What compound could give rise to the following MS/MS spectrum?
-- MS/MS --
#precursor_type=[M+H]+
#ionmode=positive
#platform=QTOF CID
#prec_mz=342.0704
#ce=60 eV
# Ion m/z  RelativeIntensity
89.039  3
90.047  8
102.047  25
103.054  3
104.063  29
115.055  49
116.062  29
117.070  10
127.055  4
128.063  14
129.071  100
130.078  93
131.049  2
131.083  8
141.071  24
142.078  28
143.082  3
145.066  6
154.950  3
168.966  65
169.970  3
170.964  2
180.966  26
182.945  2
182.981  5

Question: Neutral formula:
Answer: C15H20BrNO3
Question: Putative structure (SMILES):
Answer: CN(CCO)C(=O)C1(c2cccc(Br)c2)CCOCC1
